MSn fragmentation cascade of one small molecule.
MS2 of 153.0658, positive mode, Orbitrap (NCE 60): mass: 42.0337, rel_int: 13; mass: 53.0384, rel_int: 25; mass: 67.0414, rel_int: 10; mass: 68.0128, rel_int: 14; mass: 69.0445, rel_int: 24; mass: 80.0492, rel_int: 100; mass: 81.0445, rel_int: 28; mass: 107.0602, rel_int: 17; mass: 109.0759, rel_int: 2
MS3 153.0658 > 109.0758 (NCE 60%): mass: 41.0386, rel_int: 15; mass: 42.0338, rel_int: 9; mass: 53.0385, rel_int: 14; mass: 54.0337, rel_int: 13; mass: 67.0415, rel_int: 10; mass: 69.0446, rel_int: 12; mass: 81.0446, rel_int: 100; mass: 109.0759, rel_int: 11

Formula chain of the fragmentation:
C7H9N2O2+ -(CO2)-> C6H9N2+
adduct: [M+H]+
formula: C7H8N2O2
smiles: O=C(O)c1cnn2c1CCC2
name: 5,6-Dihydro-4H-pyrrolo[1,2-b]pyrazole-3-carboxylic acid
